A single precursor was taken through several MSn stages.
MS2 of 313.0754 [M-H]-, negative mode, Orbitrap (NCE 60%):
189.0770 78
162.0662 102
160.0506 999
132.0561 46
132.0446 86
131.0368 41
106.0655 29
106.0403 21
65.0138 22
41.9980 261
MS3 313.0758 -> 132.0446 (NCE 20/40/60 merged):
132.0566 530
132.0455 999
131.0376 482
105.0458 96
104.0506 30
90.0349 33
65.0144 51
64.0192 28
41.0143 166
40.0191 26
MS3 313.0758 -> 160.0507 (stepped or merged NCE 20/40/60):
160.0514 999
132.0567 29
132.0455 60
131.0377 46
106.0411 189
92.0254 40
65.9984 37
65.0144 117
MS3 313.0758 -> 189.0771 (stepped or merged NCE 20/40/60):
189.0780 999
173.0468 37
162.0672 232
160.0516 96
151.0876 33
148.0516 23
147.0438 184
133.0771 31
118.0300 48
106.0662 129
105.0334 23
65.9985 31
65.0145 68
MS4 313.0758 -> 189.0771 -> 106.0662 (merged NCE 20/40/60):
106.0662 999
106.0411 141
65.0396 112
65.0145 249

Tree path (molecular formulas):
C15H13N4O2S- -(C7H7NOS)-> C8H6N3O-
C15H13N4O2S- -(C6H4OS)-> C9H9N4O-
{"formula": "C15H14N4O2S", "smiles": "O=C(Cc1cccs1)N1CCc2nc3cc[nH]n3c(=O)c2C1"}
